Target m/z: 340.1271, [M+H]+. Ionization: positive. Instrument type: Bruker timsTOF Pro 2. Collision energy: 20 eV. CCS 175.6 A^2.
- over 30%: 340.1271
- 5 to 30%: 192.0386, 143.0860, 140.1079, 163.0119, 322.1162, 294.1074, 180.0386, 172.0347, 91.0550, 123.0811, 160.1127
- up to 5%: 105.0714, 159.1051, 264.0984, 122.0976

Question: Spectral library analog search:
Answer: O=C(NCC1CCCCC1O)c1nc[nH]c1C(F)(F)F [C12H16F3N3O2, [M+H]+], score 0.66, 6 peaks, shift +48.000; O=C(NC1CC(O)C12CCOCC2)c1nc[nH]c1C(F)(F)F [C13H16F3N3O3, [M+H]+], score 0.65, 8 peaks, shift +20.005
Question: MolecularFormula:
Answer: C16H16F3N3O2
Question: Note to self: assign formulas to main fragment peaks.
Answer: 322.1162 C16H15F3N3O+; 192.0386 C6H5F3N3O+; 180.0386 C5H5F3N3O+; 163.0119 C5H2F3N2O+; 143.0860 C11H11+
Question: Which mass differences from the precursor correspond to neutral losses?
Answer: H2O (water) to 322.1162
Question: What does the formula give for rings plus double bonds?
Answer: 9
Question: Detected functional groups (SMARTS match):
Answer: amide; alcohol; benzene ring; pyrrolidine; pyrazole; trifluoromethyl
Question: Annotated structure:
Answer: O=C(c1cc(C(F)(F)F)n[nH]1)N1CCC(CO)(c2ccccc2)C1
